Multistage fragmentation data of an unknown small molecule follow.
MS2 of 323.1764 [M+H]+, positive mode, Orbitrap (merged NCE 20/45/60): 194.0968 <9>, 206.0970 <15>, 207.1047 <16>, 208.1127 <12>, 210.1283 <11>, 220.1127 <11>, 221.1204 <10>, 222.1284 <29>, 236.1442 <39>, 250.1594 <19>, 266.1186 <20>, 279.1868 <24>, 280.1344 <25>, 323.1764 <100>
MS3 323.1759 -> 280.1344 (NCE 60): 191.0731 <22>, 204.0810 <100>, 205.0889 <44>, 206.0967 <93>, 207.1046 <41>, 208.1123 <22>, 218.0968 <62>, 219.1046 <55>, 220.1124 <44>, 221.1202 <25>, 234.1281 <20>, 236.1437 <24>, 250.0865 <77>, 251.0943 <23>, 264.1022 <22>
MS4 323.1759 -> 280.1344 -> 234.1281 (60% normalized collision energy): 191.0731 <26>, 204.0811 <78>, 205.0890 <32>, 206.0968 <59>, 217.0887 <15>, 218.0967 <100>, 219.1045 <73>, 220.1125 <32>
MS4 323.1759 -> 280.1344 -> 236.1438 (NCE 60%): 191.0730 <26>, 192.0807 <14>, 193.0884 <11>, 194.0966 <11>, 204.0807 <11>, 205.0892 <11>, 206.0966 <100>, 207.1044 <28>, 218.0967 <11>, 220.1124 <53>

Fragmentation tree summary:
C20H23N2O2+ -(C2H5N)-> C18H18NO2+ -(CH2O2)-> C17H16N+
C20H23N2O2+ -(C2H5N)-> C18H18NO2+ -(CO2)-> C17H18N+
Question: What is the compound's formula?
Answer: C20H22N2O2
Question: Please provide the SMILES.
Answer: CCC12C=C(C(=O)O)n3c4c(c5ccccc53)CCN(CCC1)C42
Question: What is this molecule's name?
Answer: Apovincaminic acid
